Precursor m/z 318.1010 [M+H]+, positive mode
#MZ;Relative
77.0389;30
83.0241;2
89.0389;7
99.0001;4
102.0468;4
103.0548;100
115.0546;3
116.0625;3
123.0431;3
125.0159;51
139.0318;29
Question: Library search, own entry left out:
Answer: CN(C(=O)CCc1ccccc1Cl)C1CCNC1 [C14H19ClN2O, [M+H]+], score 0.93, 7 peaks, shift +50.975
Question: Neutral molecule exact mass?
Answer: 317.0931
Question: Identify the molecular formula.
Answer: C16H16ClN3O2
Question: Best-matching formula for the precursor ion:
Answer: C16H17ClN3O2+
Question: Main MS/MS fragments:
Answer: 139.0318 C8H8Cl+, 125.0159 C7H6Cl+, 103.0548 C8H7+, 89.0389 C7H5+, 77.0389 C6H5+
Question: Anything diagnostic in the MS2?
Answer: 125.0159 = chlorobenzyl, 77.0389 = phenyl
Question: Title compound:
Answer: 5-[2-(3-chlorophenyl)ethyl]-3-(2-propyl-1,3-oxazol-4-yl)-1,2,4-oxadiazole
Question: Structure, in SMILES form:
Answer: c1(CCc2nc(-c3coc(CCC)n3)no2)cccc(Cl)c1
Question: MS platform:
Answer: Bruker timsTOF Pro 2
Question: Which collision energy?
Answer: 60 eV
Question: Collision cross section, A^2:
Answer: 169.7
